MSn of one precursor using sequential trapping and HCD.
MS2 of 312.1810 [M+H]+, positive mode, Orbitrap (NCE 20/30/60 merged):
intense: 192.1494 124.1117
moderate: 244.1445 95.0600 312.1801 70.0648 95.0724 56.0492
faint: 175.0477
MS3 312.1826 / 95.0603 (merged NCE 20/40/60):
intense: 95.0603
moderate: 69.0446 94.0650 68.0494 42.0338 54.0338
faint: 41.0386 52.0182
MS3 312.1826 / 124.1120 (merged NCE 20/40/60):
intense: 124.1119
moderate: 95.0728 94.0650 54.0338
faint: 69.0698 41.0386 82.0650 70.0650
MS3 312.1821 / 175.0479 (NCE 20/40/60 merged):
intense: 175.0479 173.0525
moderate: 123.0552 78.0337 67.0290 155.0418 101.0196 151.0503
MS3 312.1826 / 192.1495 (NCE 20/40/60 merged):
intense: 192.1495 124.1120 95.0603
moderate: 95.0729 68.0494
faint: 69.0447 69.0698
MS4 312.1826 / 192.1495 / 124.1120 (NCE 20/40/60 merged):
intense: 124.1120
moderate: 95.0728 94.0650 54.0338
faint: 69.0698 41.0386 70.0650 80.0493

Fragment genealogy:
C17H22N5O+, minus C12H15N3O gives C5H7N2+
C17H22N5O+, minus C9H8N4O gives C8H14N+
C17H22N5O+, minus C6H4N2O gives C11H18N3+, minus C3H4N2 gives C8H14N+
{"formula": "C17H21N5O", "smiles": "N#Cc1ccnc(OCC2CCN(CCn3cccn3)CC2)c1"}
